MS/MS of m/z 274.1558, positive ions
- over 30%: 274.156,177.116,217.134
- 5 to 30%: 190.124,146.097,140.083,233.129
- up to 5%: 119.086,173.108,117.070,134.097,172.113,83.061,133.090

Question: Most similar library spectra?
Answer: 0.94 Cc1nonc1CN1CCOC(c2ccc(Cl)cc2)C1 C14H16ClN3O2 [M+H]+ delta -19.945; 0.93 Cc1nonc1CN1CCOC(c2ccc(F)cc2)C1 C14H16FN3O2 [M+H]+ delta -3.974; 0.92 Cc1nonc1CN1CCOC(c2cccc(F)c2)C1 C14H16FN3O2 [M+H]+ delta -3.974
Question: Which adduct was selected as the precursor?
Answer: [M+H]+
Question: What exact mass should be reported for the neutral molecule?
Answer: 273.1477
Question: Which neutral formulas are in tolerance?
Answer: C12H20FN3O3 (-1.3 ppm), C15H19N3O2 (+2.9 ppm), C10H20ClN7 (+6.0 ppm); 13 CHNOPSFCl formulas within 10 ppm
Question: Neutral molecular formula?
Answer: C15H19N3O2
Question: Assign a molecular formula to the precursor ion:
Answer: C15H20N3O2+
Question: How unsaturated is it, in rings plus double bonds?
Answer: 8
Question: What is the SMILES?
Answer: C1COC(c2ccccc2C)CN1Cc1nonc1C
Question: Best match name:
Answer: 4-[(4-methyl-1,2,5-oxadiazol-3-yl)methyl]-2-(2-methylphenyl)morpholine
Question: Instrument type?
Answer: Bruker timsTOF Pro 2
Question: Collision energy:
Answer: 20 eV
